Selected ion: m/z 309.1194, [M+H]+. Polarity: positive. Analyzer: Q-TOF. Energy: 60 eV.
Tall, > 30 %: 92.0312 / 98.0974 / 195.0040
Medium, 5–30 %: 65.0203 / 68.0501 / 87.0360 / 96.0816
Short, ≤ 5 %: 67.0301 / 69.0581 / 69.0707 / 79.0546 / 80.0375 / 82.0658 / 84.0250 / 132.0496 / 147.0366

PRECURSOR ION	C11H19F2N4O2S+
FORMULA	C11H18F2N4O2S
GROUPS	secondary amine, sulfonamide, pyrrolidine, pyrazole
SMILES	O=S(=O)(NCCC1CCNC1)c1cnn(CC(F)F)c1
